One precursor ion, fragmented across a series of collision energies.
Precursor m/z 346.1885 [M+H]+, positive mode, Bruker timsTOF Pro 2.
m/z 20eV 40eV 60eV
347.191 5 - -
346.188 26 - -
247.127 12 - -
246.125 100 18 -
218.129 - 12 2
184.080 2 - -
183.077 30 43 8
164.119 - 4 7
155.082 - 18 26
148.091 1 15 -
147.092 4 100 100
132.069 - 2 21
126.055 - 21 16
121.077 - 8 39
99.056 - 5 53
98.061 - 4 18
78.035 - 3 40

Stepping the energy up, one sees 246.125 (C13H16N3O2+) lose its lead to 147.092 (C9H11N2+).
Question: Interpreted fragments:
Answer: 246.125 C13H16N3O2+; 218.129 C12H16N3O+; 183.077 C8H11N2O3+; 155.082 C7H11N2O2+; 147.092 C9H11N2+; 132.069 C8H8N2+; 126.055 C6H8NO2+; 121.077 C7H9N2+
Question: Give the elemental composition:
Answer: C17H23N5O3
Question: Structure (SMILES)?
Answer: O=C1CN(C(=O)CCC(=O)N2CCN(c3ccccn3)CC2)CCN1
